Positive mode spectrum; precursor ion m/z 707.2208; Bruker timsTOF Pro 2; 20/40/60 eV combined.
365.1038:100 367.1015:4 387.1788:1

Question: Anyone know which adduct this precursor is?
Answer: [2M+Na]+
Question: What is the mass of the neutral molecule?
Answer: 342.1135
Question: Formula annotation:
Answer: C19H19ClN2O2
